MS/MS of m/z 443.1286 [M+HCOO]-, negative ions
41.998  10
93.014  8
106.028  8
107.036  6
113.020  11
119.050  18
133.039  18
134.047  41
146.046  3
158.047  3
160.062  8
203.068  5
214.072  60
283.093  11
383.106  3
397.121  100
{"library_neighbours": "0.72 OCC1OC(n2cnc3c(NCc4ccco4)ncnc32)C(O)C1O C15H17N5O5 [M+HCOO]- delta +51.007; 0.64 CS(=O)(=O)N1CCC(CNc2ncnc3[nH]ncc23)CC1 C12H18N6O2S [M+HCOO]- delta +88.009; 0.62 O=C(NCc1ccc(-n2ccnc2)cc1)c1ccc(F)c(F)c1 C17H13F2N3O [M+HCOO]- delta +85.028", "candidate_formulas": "C10H18F3N10O2P (0.0 ppm), C19H16F2N6O2 (+0.3 ppm), C24H21F3S (-3.0 ppm), C18H20F2N2O6 (+3.7 ppm), C13H26F4N2O3S2 (-4.3 ppm); 83 CHNOPSFCl formulas within 5 ppm", "formula": "C19H16F2N6O2", "neutral_losses": "CH2O2 (formic acid from the adduct) to 397.121", "rdbe": "14", "smiles": "n1cc2c(NCc3ccco3)ncnc2n1CCNC(=O)c1ccc(F)cc1F", "instrument": "Orbitrap ID-X, MSn scans merged into one pseudo-MS2", "collision_energy": "stepped or merged NCE 15/20/40/60"}
